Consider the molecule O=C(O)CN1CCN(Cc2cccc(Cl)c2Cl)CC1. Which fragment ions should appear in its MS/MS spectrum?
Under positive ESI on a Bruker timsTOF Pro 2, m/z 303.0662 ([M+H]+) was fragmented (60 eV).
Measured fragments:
70.065 4% / 72.984 3% / 74.060 4% / 83.061 14% / 84.068 16% / 89.039 26% / 98.999 12% / 99.092 9% / 102.055 4% / 123.000 56% / 124.007 28% / 132.961 10% / 158.977 100%
CCS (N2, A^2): 164.8
